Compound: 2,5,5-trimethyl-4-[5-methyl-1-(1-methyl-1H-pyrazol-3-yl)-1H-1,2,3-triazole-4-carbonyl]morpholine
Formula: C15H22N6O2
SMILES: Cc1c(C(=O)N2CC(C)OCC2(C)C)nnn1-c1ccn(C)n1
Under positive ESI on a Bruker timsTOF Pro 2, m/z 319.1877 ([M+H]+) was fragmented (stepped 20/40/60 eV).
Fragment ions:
msms = {
    93.045: 12,
    107.060: 15,
    122.072: 18,
    134.072: 38,
    162.067: 82,
    164.083: 21,
    219.125: 13,
    247.131: 100
}
Ion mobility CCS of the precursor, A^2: 257.2
